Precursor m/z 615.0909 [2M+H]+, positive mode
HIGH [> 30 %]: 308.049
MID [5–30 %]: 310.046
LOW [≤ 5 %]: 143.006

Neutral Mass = 307.0411
Formula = C15H11ClFNO3
Instrument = Bruker timsTOF Pro 2
Collision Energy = 20 eV
Ccs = 220.9
